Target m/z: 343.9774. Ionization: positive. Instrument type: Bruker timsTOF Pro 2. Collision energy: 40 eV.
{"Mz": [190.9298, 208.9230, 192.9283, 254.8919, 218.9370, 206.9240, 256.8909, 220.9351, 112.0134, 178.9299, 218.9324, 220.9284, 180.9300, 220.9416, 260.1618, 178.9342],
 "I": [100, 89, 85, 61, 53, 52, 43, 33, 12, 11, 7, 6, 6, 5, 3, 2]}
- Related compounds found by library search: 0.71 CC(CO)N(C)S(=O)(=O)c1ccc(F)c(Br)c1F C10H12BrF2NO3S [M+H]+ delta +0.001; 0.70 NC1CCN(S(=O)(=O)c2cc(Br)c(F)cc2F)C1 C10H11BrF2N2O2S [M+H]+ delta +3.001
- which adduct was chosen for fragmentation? [M+H]+
- What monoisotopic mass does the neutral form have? 342.9689
- What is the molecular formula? C10H12BrF2NO3S
- Fragmentation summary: 254.8919 C6H2BrF2O2S+; 190.9298 C6H2BrF2+; 112.0134 C6H2F2+
- Translate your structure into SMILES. CCC(CO)NS(=O)(=O)c1ccc(F)c(Br)c1F
